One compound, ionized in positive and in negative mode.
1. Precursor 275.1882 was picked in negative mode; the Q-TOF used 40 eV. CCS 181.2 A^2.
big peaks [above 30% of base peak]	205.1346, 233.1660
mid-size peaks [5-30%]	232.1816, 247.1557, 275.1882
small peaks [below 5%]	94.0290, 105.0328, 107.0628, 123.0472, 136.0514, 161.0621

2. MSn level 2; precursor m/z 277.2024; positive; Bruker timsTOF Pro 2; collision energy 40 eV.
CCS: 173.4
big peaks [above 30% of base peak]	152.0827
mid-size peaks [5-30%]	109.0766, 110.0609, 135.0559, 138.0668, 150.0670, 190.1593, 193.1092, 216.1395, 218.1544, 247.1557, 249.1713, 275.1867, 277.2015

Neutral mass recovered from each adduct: 276.1955 from 275.1882 as [M-H]-, 276.1951 from 277.2024 as [M+H]+.
Elemental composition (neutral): C15H24N4O. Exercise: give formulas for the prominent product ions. from the [M+H]+ precursor, 249.1713 C13H21N4O+, 247.1557 C13H19N4O+, 152.0827 C7H10N3O+, 138.0668 C6H8N3O+, 109.0766 C6H9N2+. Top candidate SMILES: C1CN(CCCC2CCC2)CC1c1cc(O)nc(N)n1. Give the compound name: 2-amino-6-[1-(3-cyclobutylpropyl)pyrrolidin-3-yl]pyrimidin-4-ol.
